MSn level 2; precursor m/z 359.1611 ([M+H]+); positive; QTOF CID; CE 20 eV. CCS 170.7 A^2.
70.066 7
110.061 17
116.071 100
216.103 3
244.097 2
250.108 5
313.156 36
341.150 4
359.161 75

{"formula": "C19H22N2O5", "fragments": "341.150 C19H21N2O4+; 313.156 C18H21N2O3+; 250.108 C13H16NO4+; 216.103 C13H14NO2+; 116.071 C5H10NO2+; 110.061 C6H8NO+; 70.066 C4H8N+", "groups": "carboxylic acid, amide, benzene ring, pyrrolidine", "smiles": "Cc1noc(C)c1COc1ccc(CC(=O)N2CCCC2C(=O)O)cc1"}
